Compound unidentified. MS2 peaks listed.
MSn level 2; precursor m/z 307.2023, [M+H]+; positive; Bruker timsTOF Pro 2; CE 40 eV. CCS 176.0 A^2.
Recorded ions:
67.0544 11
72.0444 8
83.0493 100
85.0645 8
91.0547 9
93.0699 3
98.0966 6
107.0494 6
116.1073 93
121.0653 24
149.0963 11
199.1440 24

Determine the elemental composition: C17H26N2O3. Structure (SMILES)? N(C(=O)N(C)CC1CCOC1)C(C)COc1ccc(C)cc1.
